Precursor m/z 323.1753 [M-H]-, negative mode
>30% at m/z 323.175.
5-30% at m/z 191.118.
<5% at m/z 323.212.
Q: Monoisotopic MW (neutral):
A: 324.1838
Q: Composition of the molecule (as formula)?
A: C20H24N2O2
Q: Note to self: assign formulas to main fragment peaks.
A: 191.118 C11H15N2O-
Q: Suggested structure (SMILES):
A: CC(C)(C)c1ccc(C(=O)NNC(=O)CCc2ccccc2)cc1
Q: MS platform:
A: Orbitrap ID-X
Q: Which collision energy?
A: NCE 20
